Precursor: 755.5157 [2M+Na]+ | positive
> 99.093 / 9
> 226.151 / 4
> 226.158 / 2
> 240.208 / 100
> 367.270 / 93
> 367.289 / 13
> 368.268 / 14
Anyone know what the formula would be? C19H34N4O3
Fragment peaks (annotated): 240.208 C13H26N3O+; 99.093 C5H11N2+
Deduced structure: CC1CC(C)CN(C(=O)CN2CCN(C(=O)NC3CCCOC3)CC2)C1
Instrument: Bruker timsTOF Pro 2
Collision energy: 20/40/60 eV combined
CCS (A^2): 272.8
